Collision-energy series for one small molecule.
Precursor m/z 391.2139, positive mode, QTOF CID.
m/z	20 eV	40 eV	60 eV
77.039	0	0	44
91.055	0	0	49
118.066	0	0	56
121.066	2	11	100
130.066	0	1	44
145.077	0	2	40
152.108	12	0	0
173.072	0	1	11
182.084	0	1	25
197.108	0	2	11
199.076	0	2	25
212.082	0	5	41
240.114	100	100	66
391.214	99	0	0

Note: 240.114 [C14H14N3O+] is the top peak at low CE, replaced by 121.066 [C8H9O+] once the energy is high.
Which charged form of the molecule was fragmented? [M+H]+. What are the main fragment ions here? 240.114 C14H14N3O+; 212.082 C12H10N3O+; 197.108 C13H13N2+; 182.084 C12H10N2+; 173.072 C10H9N2O+; 152.108 C9H14NO+; 145.077 C9H9N2+; 130.066 C9H8N+. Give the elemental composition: C23H26N4O2. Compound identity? 3-(3-cyclopropyl-4-methyl-1-phenyl-1H-pyrazol-5-yl)-1-[(3-methoxyphenyl)methyl]-1-methylurea. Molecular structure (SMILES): COc1cccc(CN(C)C(=O)Nc2c(C)c(C3CC3)nn2-c2ccccc2)c1.
